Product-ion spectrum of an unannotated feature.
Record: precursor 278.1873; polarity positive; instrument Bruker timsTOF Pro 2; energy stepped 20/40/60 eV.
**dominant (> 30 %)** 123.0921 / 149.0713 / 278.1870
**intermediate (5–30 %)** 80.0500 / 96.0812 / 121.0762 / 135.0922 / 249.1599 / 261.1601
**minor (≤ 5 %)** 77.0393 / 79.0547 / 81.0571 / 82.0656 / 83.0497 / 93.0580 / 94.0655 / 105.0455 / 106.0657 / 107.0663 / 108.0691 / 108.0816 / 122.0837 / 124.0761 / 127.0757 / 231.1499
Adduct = [M+H]+
Formula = C15H23N3O2
Smiles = c1cc(NC(=O)C(CN)C2CCOCC2)c(C)nc1C
